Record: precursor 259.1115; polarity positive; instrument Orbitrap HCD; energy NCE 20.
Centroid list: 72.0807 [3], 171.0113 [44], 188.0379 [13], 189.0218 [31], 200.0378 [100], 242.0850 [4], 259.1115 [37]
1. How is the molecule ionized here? [M+H]+
2. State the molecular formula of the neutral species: C11H18N2O3S
3. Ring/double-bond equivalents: 4
4. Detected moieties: methoxy; primary amine; sulfonamide; benzene ring
5. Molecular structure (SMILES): NC(C)CCNS(=O)(=O)c1ccccc1OC
